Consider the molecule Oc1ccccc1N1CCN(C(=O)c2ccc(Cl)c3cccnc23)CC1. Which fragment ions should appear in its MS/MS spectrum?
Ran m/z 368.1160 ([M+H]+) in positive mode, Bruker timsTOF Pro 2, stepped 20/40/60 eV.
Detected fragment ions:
ABUNDANT (> 30 %): 162.011 [C9H5ClN+] 190.006 [C10H5ClNO+] 368.117 [C20H19ClN3O2+]. LESS ABUNDANT (5–30 %): 126.034 [C9H4N+] 127.042 [C9H5N+].
